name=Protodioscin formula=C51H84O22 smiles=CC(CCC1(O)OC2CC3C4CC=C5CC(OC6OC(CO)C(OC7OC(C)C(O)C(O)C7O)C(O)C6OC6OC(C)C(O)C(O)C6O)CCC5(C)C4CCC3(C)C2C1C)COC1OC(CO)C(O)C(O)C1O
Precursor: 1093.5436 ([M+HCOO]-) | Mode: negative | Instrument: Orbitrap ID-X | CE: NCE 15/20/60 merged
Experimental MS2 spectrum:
30-100%: 59.0134; 71.0134; 73.0290; 85.0290; 89.0240; 101.0240; 113.0240; 1047.5353
5-30%: 83.0134; 87.0083; 87.0446; 95.0136; 115.0396
